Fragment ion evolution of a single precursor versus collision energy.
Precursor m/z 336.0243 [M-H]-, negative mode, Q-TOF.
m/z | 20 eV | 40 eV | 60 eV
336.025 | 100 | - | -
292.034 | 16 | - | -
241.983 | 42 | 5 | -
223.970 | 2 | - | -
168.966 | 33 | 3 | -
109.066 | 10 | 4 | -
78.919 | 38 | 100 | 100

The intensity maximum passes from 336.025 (C15H15BrNO3-) at low energy to 78.919 (Br-) at high energy.
formula	C15H16BrNO3
smiles	O=C(O)CN(Cc1cccc(Br)c1)C(=O)C1CC=CC1
